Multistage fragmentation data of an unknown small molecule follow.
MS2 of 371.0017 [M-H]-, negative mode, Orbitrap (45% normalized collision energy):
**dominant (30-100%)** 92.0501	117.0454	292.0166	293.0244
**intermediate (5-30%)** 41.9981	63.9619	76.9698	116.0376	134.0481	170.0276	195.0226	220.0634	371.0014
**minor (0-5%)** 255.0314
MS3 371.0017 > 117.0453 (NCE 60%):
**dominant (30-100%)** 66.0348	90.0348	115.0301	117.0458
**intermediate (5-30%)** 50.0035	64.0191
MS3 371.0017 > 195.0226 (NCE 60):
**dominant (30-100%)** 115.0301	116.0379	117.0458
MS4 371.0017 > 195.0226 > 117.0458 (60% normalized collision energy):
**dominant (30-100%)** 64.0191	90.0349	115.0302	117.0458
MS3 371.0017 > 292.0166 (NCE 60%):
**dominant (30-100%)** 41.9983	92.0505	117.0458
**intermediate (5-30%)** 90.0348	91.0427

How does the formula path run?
C15H13Cl2N2O3S- -(C8H8Cl2O3S)-> C7H5N2-
C15H13Cl2N2O3S- -(C7H6Cl2O)-> C8H7N2O2S- -(CH2O2S)-> C7H5N2-
C15H13Cl2N2O3S- -(CH3O2S)-> C14H10Cl2N2O-
State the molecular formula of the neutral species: C15H14Cl2N2O3S. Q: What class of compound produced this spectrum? Benzene and substituted derivatives / Benzoic acids and derivatives. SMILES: c1cc(CNC(=O)c2ccc(NS(C)(=O)=O)cc2)c(Cl)cc1Cl.
